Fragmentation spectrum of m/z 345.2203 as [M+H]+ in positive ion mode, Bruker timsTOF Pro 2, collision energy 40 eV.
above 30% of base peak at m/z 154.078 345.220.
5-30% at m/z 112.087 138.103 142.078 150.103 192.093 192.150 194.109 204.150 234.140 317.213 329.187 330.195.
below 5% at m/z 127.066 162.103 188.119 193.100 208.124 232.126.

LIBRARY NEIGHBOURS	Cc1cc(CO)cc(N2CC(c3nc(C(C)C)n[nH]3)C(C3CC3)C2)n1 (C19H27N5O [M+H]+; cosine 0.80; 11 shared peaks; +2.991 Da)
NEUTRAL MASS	344.2125
FORMULA	C18H25FN6
SMILES	CCc1ncnc(N2CC(c3nc(C(C)C)n[nH]3)C(C3CC3)C2)c1F
